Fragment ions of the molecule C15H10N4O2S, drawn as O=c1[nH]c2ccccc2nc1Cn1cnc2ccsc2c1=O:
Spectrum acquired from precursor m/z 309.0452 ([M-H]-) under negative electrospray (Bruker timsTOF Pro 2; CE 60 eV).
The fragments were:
81.976 = 333
107.992 = 284
123.002 = 39 C5H3N2S-
150.997 = 1000 C6H3N2OS-
